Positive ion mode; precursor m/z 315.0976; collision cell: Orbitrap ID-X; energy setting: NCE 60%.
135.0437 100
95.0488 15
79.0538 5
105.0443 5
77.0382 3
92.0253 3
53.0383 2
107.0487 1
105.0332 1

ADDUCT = [M+H]+
CANDIDATE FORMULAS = C16H14N2O5 (+0.2 ppm), C8H15F5N2O5 (+0.7 ppm), C13H18ClF3O3 (+2.1 ppm), C9H20ClN4O4P (-2.4 ppm), C9H16F6N2OS (+5.0 ppm); 31 CHNOPSFCl formulas within 5 ppm
FORMULA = C16H14N2O5
FRAGMENTS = 135.0437 C8H7O2+; 95.0488 C6H7O+; 79.0538 C6H7+
SMILES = COc1ccccc1C(=O)NN1C(=O)C2C3C=CC(O3)C2C1=O
